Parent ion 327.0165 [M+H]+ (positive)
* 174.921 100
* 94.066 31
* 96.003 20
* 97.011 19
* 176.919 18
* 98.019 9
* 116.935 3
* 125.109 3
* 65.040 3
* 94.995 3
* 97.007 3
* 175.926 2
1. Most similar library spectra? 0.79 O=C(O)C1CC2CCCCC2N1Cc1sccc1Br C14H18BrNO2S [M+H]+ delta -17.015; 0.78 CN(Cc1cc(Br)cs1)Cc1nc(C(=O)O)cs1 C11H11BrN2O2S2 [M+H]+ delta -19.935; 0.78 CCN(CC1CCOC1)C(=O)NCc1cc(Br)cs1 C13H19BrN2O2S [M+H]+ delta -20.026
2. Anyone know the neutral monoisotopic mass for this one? 326.0088
3. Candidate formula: C13H15BrN2OS
4. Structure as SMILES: CN(C(=O)Cc1cscc1Br)C1CCCC1C#N
5. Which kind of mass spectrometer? Bruker timsTOF Pro 2
6. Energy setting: 60 eV
7. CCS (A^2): 163.0
